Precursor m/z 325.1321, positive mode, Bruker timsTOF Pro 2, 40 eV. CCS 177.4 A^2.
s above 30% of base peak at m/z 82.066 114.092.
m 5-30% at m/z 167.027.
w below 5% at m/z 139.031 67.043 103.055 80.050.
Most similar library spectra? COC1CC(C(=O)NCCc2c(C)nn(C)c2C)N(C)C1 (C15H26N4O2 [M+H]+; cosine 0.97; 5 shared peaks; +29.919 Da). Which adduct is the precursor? [M+H]+. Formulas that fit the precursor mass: C16H21ClN2O3 (+2.3 ppm), C11H21FN4O4S (-6.0 ppm), C13H25ClN2O3S (-8.1 ppm); 49 CHNOPSFCl formulas within 10 ppm. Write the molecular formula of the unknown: C16H21ClN2O3. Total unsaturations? 7. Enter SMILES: COC1CC(C(=O)NCc2cc(Cl)cc3c2OCC3)N(C)C1.
